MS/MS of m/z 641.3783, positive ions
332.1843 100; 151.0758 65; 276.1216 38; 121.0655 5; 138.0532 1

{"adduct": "[2M+Na]+", "formula": "C17H27NO4", "diagnostic_ions": "121.0655 = methoxybenzyl", "rdbe": "5", "smiles": "c1cc(OC)cc(OC)c1CN(C(=O)COCC)C(C)(C)C", "instrument": "Bruker timsTOF Pro 2", "collision_energy": "60 eV", "ccs": "272.5"}
